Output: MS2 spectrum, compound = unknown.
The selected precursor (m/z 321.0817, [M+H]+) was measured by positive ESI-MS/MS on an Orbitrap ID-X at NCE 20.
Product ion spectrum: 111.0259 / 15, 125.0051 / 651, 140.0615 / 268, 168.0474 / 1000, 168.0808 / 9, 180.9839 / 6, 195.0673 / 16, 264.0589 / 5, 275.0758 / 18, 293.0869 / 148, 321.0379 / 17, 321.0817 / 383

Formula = C14H13FN4O2S
Smiles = Cc1csc(C(=O)N2CCN(c3ncc(F)cn3)C(=O)C2)c1
